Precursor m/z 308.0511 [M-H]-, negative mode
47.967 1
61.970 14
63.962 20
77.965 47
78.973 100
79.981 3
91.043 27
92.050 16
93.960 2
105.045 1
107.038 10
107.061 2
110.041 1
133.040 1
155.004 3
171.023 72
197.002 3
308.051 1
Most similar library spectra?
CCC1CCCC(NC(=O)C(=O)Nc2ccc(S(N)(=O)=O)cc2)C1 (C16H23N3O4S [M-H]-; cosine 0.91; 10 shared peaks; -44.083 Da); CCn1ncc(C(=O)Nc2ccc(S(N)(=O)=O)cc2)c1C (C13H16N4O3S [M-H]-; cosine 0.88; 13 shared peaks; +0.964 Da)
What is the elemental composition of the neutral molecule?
C13H12FN3O3S
What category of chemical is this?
Benzenesulfonamides
Resolved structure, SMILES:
NS(=O)(=O)c1ccc(NC(=O)Nc2ccc(F)cc2)cc1
MS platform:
Orbitrap ID-X, MSn scans merged into one pseudo-MS2
Which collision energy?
merged NCE 15/20/40/60
